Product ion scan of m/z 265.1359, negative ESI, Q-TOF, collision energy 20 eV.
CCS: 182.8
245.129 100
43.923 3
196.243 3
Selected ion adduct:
[M-H]-
Candidate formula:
C14H19FN2O2
Top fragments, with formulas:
245.129 C14H17N2O2-
Which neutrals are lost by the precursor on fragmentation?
FH (hydrogen fluoride) to 245.129
Can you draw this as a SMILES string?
Cc1cccc(C(=O)NC(C)C(=O)NCCF)c1C
Name:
2-[(2,3-dimethylphenyl)formamido]-N-(2-fluoroethyl)propanamide
